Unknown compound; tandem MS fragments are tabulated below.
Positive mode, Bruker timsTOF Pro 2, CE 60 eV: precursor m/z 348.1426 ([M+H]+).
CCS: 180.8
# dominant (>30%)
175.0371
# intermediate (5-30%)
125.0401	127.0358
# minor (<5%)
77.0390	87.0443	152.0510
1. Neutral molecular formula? C16H20F3NO4
2. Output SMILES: CC(C)Oc1ccc(CNC(=O)C2COCCO2)c(C(F)(F)F)c1
